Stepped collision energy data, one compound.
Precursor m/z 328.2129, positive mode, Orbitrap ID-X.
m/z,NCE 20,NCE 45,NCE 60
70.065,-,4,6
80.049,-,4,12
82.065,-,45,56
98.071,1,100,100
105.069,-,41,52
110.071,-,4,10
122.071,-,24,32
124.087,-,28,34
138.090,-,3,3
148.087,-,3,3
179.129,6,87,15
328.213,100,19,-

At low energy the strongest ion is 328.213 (C18H26N5O+), but at high energy 98.071 (C4H8N3+) outgrows it.
1. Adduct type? [M+H]+
2. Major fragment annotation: 179.129 C9H15N4+, 124.087 C6H10N3+, 122.071 C6H8N3+, 105.069 C8H9+, 98.071 C4H8N3+, 82.065 C5H8N+, 80.049 C5H6N+
3. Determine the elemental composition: C18H25N5O
4. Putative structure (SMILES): c1cnc(N2CCN(CC(=O)NCc3ccc(C)cc3)CC2)n1C
